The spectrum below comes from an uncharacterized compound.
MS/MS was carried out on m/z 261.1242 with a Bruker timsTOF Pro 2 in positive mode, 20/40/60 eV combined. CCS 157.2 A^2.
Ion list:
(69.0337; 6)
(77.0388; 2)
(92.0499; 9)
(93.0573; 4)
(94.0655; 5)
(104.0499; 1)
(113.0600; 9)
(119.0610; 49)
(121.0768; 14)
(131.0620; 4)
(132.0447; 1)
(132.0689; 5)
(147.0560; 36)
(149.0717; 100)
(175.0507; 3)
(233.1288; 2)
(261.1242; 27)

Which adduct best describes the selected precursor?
[M+H]+
Elemental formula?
C14H16N2O3
Putative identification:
4-[2-(oxolan-3-yl)acetyl]-1,2,3,4-tetrahydroquinoxalin-2-one
Molecular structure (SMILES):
O=C1CN(C(=O)CC2CCOC2)c2ccccc2N1
